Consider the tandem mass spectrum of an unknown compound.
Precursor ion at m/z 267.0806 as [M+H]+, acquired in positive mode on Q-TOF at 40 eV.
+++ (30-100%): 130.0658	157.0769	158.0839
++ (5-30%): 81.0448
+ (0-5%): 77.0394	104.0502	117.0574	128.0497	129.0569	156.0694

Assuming [M+H]+, subtracting the adduct gives 267.0806 - 1.0073 = 266.0733 Da for the neutral.
Accurate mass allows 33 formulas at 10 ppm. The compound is C12H14N2O3S (+3.0 ppm, 7 rings plus double bonds).
Key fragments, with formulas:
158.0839 C10H10N2+, loss of C2H5O3S
157.0769 C10H9N2+, loss of C2H6O3S
128.0497 C9H6N+, loss of C3H9NO3S
81.0448 C4H5N2+, loss of C8H10O3S
77.0394 C6H5+, loss of C6H10N2O3S; phenyl
Substructure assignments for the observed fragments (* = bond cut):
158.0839 *Cc1cnn(-c2ccccc2)c1
157.0769 *Cc1cnn(-c2ccccc2)c1
81.0448 *Cc1cnn(*)c1
77.0394 *c1ccccc1
Correct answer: c1ccc(-n2cc(CS(=O)(=O)CCO)cn2)cc1 with formula C12H14N2O3S
